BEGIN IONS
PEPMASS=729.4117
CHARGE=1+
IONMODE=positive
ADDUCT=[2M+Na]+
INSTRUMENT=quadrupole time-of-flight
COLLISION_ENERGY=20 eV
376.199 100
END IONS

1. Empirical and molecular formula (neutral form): C21H27N3O2
2. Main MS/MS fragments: 376.199 C21H27N3NaO2+
